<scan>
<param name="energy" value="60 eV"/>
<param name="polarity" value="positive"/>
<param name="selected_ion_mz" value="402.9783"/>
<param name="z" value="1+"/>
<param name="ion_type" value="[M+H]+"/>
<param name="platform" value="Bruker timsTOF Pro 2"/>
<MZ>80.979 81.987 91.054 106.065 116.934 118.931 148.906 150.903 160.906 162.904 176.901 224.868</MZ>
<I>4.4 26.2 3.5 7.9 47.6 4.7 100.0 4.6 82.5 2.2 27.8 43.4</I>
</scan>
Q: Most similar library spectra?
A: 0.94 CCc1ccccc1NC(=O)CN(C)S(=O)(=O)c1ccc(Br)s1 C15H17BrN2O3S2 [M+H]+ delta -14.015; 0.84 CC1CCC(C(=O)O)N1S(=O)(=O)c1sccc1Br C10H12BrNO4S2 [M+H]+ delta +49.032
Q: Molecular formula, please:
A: C14H15BrN2O3S2
Q: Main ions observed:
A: 224.868 C4H2BrO2S2+; 160.906 C4H2BrS+; 106.065 C7H8N+; 91.054 C7H7+; 81.987 C4H2S+; 80.979 C4HS+
Q: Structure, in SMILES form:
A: O=S(=O)(c1ccc(Br)s1)N(C)CC(=O)Nc1ccccc1C
